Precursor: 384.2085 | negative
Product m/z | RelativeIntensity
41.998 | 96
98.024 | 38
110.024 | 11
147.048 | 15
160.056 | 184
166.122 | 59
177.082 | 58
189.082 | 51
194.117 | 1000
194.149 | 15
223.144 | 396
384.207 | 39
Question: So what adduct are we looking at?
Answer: [M-H]-
Question: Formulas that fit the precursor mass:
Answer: C19H32ClF4N (-0.4 ppm), C22H28FN3O2 (-2.0 ppm), C16H36ClN3O3S (-2.1 ppm), C24H32ClNO (-3.8 ppm), C19H29F2N3O3 (-5.0 ppm); 28 CHNOPSFCl formulas within 5 ppm
Question: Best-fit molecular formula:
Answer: C22H28FN3O2
Question: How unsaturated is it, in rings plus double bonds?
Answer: 10
Question: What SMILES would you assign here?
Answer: O=C(NC1CCCCCC1)C1CC(=O)N(CCc2c[nH]c3ccc(F)cc23)C1
Question: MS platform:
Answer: Orbitrap ID-X
Question: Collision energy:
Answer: NCE 45%
